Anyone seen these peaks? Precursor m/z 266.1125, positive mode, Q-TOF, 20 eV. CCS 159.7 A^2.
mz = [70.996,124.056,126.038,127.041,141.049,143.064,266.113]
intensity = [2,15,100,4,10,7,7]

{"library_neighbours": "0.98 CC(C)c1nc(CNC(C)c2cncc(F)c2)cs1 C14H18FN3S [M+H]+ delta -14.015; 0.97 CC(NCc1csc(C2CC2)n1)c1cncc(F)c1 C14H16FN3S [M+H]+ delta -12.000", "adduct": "[M+H]+", "candidate_formulas": "C13H16FN3S (+1.2 ppm), C8H11N9O2 (+6.2 ppm), C8H19N5OS2 (+8.0 ppm), C9H16FN3O5 (-8.2 ppm), C5H15ClF3N7 (+8.6 ppm); 17 CHNOPSFCl formulas within 10 ppm", "formula": "C13H16FN3S", "groups": "secondary amine, pyridine, thiazole, aryl fluoride", "smiles": "CCc1nc(CNC(C)c2cncc(F)c2)cs1", "name": "[(2-ethyl-1,3-thiazol-4-yl)methyl][(1S)-1-(5-fluoropyridin-3-yl)ethyl]amine"}
